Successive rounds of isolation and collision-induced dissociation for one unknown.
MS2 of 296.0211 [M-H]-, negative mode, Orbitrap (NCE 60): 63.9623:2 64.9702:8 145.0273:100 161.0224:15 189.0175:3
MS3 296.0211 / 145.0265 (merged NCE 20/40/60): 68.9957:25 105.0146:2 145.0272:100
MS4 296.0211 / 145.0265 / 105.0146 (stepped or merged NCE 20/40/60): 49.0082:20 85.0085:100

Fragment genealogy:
C10H9F3NO4S-, minus C3H5NO4S gives C7H4F3-, minus F2H2 gives C7H2F-
What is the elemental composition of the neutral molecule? C10H10F3NO4S
Elucidated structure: CN(CC(=O)O)S(=O)(=O)c1ccc(C(F)(F)F)cc1
